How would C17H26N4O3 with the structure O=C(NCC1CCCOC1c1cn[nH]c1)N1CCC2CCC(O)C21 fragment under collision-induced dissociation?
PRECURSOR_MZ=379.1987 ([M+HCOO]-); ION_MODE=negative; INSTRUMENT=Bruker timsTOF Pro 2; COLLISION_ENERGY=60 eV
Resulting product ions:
151.0880	100
133.0766	18
121.0747	3
106.0541	45
78.0337	3
CCS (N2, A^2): 265.0
